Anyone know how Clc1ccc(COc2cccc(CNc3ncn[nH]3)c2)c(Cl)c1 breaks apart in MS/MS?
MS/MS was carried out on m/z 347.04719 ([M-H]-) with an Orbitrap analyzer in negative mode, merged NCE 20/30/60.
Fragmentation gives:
m/z|I|Annotation
82.02781|100|C2H2N4-
347.04678|95|C16H13Cl2N4O-
188.06952|46|C9H8N4O-
201.07736|33|C10H9N4O-
187.06151|29|C9H7N4O-
199.06168|5|
83.03577|4|C2H3N4-
311.06964|4|C16H12ClN4O-
